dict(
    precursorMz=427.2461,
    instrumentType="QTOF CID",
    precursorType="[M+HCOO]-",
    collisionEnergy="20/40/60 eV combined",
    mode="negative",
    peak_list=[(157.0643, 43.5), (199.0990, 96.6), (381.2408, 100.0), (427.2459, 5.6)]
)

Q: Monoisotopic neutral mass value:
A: 382.2481
Q: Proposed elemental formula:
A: C21H30N6O
Q: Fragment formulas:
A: 381.2408 C21H29N6O-, 199.0990 C11H11N4-
Q: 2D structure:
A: CC(C)N1CCCC(CNC(=O)N2CCn3c(nnc3-c3ccccc3)C2)C1
